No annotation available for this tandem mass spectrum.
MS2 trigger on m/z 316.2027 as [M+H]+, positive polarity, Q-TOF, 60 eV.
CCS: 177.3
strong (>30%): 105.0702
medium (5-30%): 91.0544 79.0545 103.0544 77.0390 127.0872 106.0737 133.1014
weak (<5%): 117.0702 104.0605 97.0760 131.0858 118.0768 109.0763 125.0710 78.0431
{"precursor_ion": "C18H26N3O2+", "fragments": "133.1014 C10H13+; 127.0872 C6H11N2O+; 117.0702 C9H9+; 105.0702 C8H9+; 103.0544 C8H7+; 91.0544 C7H7+; 79.0545 C6H7+; 77.0390 C6H5+", "formula": "C18H25N3O2", "rdbe": "8", "smiles": "N(C(=O)COc1c(C)nn(C)c1C)C(C)c1ccc(CC)cc1", "name": "N-[1-(4-ethylphenyl)ethyl]-2-[(1,3,5-trimethyl-1H-pyrazol-4-yl)oxy]acetamide"}
